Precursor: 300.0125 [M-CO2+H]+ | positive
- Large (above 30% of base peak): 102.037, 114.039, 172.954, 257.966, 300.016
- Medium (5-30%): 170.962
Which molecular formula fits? C13H11Cl2N3O2S
Fragment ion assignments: 257.966 C9H6Cl2N3S+
Structure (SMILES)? C1CCC(C(=O)O)N1c1nnc(-c2cc(Cl)cc(Cl)c2)s1
MS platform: Bruker timsTOF Pro 2
Which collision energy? 40 eV
CCS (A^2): 166.2
